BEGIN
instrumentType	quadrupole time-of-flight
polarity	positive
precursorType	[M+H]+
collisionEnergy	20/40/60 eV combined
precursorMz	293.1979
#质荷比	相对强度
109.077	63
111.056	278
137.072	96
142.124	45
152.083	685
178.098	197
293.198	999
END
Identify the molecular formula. C15H24N4O2. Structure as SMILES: c1nc(OC)cc(N2CCN(CC3CCCCO3)CC2)n1.
